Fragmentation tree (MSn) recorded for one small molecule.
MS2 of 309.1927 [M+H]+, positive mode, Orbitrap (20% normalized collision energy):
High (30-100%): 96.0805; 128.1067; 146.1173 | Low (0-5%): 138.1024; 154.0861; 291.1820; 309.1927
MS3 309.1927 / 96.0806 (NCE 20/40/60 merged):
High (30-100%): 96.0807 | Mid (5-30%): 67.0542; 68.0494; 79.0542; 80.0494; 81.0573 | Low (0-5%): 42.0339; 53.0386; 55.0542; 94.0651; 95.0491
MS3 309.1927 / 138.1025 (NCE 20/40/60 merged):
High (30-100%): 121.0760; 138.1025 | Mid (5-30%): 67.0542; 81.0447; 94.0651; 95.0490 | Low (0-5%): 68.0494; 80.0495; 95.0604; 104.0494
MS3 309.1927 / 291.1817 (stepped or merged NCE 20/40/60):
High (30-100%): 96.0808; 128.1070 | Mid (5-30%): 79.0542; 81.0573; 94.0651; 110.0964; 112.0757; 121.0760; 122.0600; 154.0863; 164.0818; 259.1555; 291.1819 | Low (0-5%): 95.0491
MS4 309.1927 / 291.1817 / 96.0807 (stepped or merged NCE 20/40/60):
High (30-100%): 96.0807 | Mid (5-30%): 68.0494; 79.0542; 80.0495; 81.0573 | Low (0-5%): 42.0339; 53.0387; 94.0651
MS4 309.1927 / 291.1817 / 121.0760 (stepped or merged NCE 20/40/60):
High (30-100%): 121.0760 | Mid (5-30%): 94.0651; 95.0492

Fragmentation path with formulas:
C15H25N4O3+, minus C9H15N3O3 gives C6H10N+
C15H25N4O3+, minus C8H13NO3 gives C7H12N3+
C15H25N4O3+, minus H2O gives C15H23N4O2+, minus C9H13N3O2 gives C6H10N+
C15H25N4O3+, minus H2O gives C15H23N4O2+, minus C8H14N2O2 gives C7H9N2+
Top-ranked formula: C15H24N4O3. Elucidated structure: COCC1(O)CCN(C(=O)NC2CCc3[nH]ncc3C2)CC1.
